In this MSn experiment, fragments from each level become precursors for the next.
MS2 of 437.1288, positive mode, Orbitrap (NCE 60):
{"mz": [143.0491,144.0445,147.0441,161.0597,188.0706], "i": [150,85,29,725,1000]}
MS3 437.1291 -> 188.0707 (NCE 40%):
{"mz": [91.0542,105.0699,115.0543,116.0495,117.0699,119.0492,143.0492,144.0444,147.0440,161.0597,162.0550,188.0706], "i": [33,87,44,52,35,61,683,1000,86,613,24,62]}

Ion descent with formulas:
C19H22FN4O5S+ -(C8H12FN3O3S)-> C11H10NO2+
Adduct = [M+NH4]+
Formula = C19H18FN3O5S
Smiles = Cc1ccc2c(c1)C(=O)N(C(C)C(=O)Nc1ccc(F)c(NS(C)(=O)=O)c1)C2=O
